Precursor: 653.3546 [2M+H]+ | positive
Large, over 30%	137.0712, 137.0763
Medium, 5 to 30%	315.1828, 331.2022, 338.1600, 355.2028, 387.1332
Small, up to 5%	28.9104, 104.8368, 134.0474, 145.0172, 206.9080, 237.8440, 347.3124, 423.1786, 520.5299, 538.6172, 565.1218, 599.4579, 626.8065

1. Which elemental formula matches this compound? C18H22N4O2
2. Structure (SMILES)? CCc1nn(C)cc1C(=O)NC1CCC(=O)NC1c1ccccc1
3. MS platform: Bruker timsTOF Pro 2
4. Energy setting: 40 eV
5. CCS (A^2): 252.3
